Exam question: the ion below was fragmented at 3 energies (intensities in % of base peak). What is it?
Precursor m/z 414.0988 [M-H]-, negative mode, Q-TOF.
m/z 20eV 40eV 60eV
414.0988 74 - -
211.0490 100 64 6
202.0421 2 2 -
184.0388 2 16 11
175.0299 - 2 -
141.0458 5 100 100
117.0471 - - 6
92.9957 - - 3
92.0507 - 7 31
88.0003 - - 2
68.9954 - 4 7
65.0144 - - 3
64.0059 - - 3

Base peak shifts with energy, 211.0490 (C10H6F3N2-) first, then 141.0458 (C9H5N2-) at the top of the ramp.
1. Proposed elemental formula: C20H13F4N5O
2. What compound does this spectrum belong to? N-[3-fluoro-4-(1H-pyrazol-1-yl)phenyl]-1-phenyl-5-(trifluoromethyl)-1H-pyrazole-4-carboxamide
3. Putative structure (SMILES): O=C(Nc1ccc(-n2cccn2)c(F)c1)c1cnn(-c2ccccc2)c1C(F)(F)F
